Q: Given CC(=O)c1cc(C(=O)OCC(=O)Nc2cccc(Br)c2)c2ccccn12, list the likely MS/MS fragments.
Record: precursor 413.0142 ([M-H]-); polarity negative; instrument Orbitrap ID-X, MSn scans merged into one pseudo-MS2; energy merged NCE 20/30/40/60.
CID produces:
- tall (> 30 %): 116.050 [C8H6N-] 158.060 [C10H8NO-] 202.050 [C11H8NO3-]
- medium (5–30 %): 41.003 [C2HO-] 115.042 [C8H5N-]
- short (≤ 5 %): 89.039
